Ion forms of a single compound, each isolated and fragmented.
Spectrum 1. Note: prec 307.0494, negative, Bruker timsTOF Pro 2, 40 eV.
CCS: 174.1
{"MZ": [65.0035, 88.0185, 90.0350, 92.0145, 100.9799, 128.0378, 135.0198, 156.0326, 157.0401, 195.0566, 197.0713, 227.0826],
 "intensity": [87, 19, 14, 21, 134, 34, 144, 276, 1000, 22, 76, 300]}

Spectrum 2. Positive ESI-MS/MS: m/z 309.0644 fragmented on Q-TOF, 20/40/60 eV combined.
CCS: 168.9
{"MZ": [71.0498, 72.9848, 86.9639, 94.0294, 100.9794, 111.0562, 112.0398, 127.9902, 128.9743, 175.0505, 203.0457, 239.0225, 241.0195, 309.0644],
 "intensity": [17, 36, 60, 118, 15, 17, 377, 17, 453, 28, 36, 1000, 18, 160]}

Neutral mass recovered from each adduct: 308.0567 from 307.0494 as [M-H]-; 308.0571 from 309.0644 as [M+H]+.
formula	C14H13ClN2O4
fragments	from the [M+H]+ precursor, 239.0225 C10H8ClN2O3+; 203.0457 C10H7N2O3+; 128.9743 C5H2ClO2+; 112.0398 C5H6NO2+; 94.0294 C5H4NO+
smiles	O=C(Nc1ccnc(OC2CCOC2)c1)c1ccoc1Cl
